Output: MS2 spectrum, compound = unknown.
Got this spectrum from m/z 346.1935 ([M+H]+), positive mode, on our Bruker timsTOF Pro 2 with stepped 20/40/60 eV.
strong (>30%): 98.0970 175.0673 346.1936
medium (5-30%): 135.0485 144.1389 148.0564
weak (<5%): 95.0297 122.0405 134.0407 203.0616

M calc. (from [M+H]+): 346.1935 - 1.0073 = 345.1862 Da
The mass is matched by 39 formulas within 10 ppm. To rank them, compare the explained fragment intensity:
C19H24FN3O2 +2.8 ppm, 99%
C9H22F3N9O2 +4.0 ppm, 88%
C14H27N5O3S +8.0 ppm, 83%
best_formula=C19H24FN3O2 ppm_error=+2.8 rdbe=9
Main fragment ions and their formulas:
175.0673 C10H8FN2+, loss of C9H17NO2
144.1389 C8H18NO+, loss of C11H7FN2O
98.0970 C6H12N+, loss of C13H13FN2O2
95.0297 C6H4F+, loss of C13H21N3O2
Bond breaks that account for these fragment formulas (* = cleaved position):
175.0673 *Cc1ccn(-c2ccc(F)cc2)n1
144.1389 *N1CCC(COCC)CC1
98.0970 *CC1CCN(*)CC1
95.0297 *c1ccc(F)cc1
Our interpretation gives 1-[4-(ethoxymethyl)piperidin-1-yl]-2-[1-(4-fluorophenyl)-1H-pyrazol-3-yl]ethan-1-one (C19H24FN3O2): CCOCC1CCN(C(=O)Cc2ccn(-c3ccc(F)cc3)n2)CC1
